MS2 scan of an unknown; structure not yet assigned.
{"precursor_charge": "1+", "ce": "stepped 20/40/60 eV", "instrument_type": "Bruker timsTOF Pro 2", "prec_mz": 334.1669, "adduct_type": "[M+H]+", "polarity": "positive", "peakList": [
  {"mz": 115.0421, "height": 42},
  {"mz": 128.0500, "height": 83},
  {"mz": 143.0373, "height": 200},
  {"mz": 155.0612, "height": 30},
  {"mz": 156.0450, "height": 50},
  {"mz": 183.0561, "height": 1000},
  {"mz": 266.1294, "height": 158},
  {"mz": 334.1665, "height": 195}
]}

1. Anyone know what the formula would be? C19H19N5O
2. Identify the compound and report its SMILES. N#CCn1cc(C(=O)N2CCCC(n3ccnc3)C2)c2ccccc21
